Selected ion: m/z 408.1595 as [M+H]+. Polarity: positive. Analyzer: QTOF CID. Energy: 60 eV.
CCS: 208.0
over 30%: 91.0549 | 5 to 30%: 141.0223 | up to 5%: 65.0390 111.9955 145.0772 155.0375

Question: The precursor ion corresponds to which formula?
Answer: C22H23ClN5O+
Question: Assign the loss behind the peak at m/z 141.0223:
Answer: C16H17N3O
Question: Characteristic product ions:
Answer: 91.0549 = benzyl/tropylium
Question: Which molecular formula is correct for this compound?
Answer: C22H22ClN5O
Question: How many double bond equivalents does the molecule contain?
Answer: 14
Question: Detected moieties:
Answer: amide; benzene ring; pyridine; piperazine; aryl chloride
Question: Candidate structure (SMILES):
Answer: O=C(NCc1ccccc1)c1cc(N2CCN(c3ccc(Cl)cn3)CC2)ccn1
